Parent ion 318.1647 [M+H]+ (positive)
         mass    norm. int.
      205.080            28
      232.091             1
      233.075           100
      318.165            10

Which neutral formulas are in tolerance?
C14H21F6N (-1.2 ppm), C17H23N3OS (+3.9 ppm), C9H19F4N7O (-4.1 ppm), C10H24FN3O7 (-7.6 ppm), C16H22F3NO2 (-9.0 ppm); 29 CHNOPSFCl formulas within 10 ppm
Composition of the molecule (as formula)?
C17H23N3OS
Assign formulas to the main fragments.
233.075 C12H13N2OS+, 205.080 C11H13N2S+
Annotation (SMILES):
Cc1nc(SC(C)C(=O)NC2CCCC2)c(C#N)c(C)c1C
Compound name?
2-[(3-cyano-4,5,6-trimethylpyridin-2-yl)sulfanyl]-N-cyclopentylpropanamide
Instrument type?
Bruker timsTOF Pro 2
CE:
20 eV
Collision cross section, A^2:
182.5
